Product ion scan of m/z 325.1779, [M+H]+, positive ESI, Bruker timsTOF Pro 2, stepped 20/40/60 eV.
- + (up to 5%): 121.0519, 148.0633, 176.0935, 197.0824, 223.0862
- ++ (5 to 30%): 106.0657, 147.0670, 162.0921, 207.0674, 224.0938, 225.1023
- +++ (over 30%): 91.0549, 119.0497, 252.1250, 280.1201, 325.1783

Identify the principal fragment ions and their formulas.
280.1201 C15H14N5O+; 119.0497 C8H7O+; 91.0549 C7H7+
List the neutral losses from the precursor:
C2H7N (dimethylamine or ethylamine) to 280.1201
Characteristic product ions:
91.0549 = benzyl/tropylium
State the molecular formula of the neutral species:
C17H20N6O
Structure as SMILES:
CCn1cnc2c(NCc3cccc(C(=O)N(C)C)c3)ncnc21
